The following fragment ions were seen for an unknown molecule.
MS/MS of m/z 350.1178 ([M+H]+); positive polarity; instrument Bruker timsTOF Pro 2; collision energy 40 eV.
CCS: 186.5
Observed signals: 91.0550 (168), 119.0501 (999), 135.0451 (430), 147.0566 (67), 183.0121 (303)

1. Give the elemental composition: C16H19N3O4S
2. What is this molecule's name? N-[5-(cyclopentylmethyl)-1,3,4-oxadiazol-2-yl]-2,3-dihydro-1-benzofuran-5-sulfonamide
3. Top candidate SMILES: O=S(=O)(Nc1nnc(CC2CCCC2)o1)c1ccc2c(c1)CCO2
